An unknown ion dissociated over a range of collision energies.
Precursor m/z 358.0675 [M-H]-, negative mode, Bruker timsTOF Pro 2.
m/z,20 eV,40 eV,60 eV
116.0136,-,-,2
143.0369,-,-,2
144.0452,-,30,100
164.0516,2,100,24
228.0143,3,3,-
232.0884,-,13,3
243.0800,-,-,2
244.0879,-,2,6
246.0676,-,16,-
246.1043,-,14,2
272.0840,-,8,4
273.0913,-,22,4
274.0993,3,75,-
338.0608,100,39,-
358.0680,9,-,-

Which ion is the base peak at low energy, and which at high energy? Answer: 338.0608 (C17H12N3O3S-) and 144.0452 (C9H6NO-), respectively.
Question: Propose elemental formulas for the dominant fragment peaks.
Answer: 338.0608 C17H12N3O3S-, 164.0516 C9H7FNO-, 144.0452 C9H6NO-
Question: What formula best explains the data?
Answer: C17H14FN3O3S
Question: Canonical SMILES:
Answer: Fc1cc2c(cc1S(=O)(=O)Nc1cccc3cc[nH]c13)CCC(=O)N2
